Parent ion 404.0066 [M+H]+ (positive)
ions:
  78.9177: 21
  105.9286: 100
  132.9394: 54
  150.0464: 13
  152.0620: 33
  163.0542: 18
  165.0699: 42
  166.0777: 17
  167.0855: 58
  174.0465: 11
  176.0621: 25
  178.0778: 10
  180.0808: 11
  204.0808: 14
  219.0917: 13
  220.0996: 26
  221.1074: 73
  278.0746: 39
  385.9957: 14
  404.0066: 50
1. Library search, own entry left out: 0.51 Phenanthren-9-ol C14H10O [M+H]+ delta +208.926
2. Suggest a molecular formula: C17H14BrN3O2S
3. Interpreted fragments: 278.0746 C16H12N3S+; 167.0855 C13H11+; 165.0699 C13H9+
4. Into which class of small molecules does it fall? Organoheterocyclic compounds > Azoles > Triazoles
5. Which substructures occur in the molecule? carboxylic acid; thioether; benzene ring; aryl bromide
6. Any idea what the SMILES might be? c1cc(C2CC2)c2ccccc2c1-n1c(Br)nnc1SCC(=O)O
7. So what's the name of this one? Lesinurad
8. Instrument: Orbitrap ID-X, MSn scans merged into one pseudo-MS2
9. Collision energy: merged NCE 20/40/45/60
